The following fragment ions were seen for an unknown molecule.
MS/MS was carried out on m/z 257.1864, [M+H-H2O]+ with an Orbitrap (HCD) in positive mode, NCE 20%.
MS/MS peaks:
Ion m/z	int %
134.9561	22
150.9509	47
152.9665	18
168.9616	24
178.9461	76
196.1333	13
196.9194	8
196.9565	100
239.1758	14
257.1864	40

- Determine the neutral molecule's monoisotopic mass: 274.1893
- Which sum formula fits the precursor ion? C13H25N2O3+
- Major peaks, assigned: 239.1758 C13H23N2O2+, 196.1333 C11H18NO2+
- Peak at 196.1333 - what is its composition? C11H18NO2+
- What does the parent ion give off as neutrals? H2O (water) to 239.1758
- So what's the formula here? C13H26N2O4
- RDBE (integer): 2
- Into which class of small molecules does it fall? Amines
- Functional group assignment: amide; alcohol; long alkyl chain
- Connectivity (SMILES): O=C(CCCCCCCC(=O)NCCO)NCCO
- Compound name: Adelmidrol
